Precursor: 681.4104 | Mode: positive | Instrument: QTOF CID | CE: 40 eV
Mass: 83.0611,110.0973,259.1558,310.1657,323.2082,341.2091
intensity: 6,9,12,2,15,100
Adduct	[2M+H]+
Formula	C18H24N6O
Fragments	341.2091 C18H25N6O+, 259.1558 C14H19N4O+, 110.0973 C7H12N+, 83.0611 C4H7N2+
Rdbe	10
Smiles	CN1CCCC(CNC(=O)c2cc(C#N)cn2C)C1c1cncn1C
